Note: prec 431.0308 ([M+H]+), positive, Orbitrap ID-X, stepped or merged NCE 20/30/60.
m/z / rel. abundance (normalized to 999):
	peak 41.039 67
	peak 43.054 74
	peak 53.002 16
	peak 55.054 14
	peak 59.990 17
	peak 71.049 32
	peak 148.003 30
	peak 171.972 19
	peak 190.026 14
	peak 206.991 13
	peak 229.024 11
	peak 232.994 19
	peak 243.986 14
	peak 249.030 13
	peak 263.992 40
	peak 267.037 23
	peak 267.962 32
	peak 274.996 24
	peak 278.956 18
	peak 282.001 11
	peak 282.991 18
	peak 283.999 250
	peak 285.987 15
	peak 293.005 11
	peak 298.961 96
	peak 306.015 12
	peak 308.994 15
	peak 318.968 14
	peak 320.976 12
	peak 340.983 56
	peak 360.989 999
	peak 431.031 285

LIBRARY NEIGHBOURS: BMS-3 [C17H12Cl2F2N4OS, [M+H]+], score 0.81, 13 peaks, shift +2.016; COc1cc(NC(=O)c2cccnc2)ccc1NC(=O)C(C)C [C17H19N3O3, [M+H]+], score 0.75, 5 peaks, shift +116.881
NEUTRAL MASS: 430.0233
CANDIDATE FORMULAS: C17H14Cl2F2N4OS (+0.4 ppm), C12H12Cl2N10O2S (-1.7 ppm), C25H15ClOS2 (-4.1 ppm); 176 CHNOPSFCl formulas within 5 ppm
FORMULA: C17H14Cl2F2N4OS
FRAGMENTS: 360.989 C13H9Cl2F2N4S+, 340.983 C13H8Cl2FN4S+, 71.049 C4H7O+, 43.054 C3H7+, 41.039 C3H5+
NAME: BMS-5
SMILES: CC(C)C(=O)Nc1ncc(-c2cc(C(F)F)nn2-c2c(Cl)cccc2Cl)s1
